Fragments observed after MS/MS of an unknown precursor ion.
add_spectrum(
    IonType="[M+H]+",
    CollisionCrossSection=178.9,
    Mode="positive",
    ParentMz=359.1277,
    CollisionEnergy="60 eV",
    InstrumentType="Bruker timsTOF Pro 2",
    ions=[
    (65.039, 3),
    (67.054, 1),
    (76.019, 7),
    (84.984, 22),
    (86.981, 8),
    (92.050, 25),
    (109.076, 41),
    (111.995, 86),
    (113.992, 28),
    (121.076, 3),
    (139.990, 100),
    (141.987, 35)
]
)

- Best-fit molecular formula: C18H19ClN4O2
- Proposed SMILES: Cc1ccc(NC(=O)C2CCCN(C(=O)c3ccncc3Cl)C2)nc1
